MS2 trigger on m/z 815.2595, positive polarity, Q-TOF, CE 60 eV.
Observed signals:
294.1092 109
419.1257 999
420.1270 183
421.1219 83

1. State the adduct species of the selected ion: [2M+Na]+
2. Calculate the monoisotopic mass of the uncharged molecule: 396.1353
3. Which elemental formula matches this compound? C21H21ClN4O2
4. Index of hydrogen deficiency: 13
